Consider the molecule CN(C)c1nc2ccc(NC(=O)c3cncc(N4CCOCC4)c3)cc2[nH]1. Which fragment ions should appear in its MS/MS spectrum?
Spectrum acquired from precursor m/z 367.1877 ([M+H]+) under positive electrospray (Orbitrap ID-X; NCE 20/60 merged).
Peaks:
mass|Height
94.0647|4
108.0804|3
133.0756|4
135.0913|4
136.0754|4
147.0787|3
161.0818|22
162.0896|4
163.0734|4
163.0864|16
175.0976|9
176.1054|10
177.1132|8
178.0972|5
181.0969|10
191.0811|13
203.0925|10
208.1205|4
367.1872|100
